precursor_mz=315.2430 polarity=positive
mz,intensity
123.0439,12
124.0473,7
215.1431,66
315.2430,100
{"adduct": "[M+H]+", "neutral_mass": "314.2358", "formula": "C20H30N2O", "fragments": "215.1431 C15H19O+", "smiles": "CN1CCN(CCCC(=O)c2ccc(C3CCCC3)cc2)CC1", "instrument": "Orbitrap ID-X", "collision_energy": "NCE 20"}
